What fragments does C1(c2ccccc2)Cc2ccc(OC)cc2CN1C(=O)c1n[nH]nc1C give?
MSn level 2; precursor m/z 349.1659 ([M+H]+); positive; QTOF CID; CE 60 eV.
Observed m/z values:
ion at 91.055, 43 "C7H7+" / ion at 115.055, 100 "C9H7+" / ion at 145.066, 24 "C10H9O+" / ion at 165.071, 56 "C13H9+" / ion at 179.086, 22 "C14H11+" / ion at 191.086, 35 "C15H11+" / ion at 192.093, 25 "C15H12+" / ion at 207.082, 23 "C15H11O+"
Collision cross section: 183.4
